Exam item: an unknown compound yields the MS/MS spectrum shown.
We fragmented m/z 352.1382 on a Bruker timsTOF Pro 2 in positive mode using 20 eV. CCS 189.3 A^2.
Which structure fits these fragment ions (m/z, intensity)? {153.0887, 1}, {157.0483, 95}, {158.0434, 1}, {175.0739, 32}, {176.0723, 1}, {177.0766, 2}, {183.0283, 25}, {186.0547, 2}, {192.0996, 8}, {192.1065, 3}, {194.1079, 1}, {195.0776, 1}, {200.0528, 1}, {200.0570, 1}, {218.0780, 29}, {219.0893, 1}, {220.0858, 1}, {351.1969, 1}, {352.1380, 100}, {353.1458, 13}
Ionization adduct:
[M+Na]+
Identify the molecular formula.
C16H19N5O3
Structure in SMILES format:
CCc1ccc(C(COC)NC(=O)Nc2nnc3ccccn23)o1
